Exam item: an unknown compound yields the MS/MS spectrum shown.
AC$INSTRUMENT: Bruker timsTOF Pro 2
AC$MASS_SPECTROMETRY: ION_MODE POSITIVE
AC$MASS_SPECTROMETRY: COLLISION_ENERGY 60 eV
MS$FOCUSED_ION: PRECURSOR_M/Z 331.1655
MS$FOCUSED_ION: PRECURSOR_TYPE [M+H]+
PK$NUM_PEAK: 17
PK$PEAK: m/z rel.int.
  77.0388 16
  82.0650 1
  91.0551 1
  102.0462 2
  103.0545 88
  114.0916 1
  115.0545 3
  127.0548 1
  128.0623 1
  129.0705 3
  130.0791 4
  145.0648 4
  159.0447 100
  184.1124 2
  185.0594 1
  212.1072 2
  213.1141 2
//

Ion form [M+H]+; neutral M computed as 331.1655 - 1.0073 = 330.1582.
Exam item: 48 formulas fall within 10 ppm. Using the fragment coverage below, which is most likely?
C18H22N2O4 +0.8 ppm, 100%
C11H22N8O2S -1.3 ppm, 57%
C19H18N6 -3.2 ppm, 57%
C16H19FN6O -6.7 ppm, 100%
C18H22F4O -7.4 ppm, 96%
Candidate C18H22N2O4 preferred (+0.8 ppm, RDBE 9); candidates such as C16H19FN6O achieve the same coverage only with more heteroatom kinds.
Explaining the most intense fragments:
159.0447 C10H7O2+, loss of C8H16N2O2
115.0545 C9H7+, loss of C9H16N2O4
103.0545 C8H7+, loss of C10H16N2O4
77.0388 C6H5+, loss of C12H18N2O4; phenyl
Fragment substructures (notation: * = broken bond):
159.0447 *C(=O)c1cc2cc(C)ccc2o1
The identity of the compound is C1CN(C(=O)c2cc3cc(C)ccc3o2)C(COC)(C(=O)NC)C1, formula C18H22N2O4.
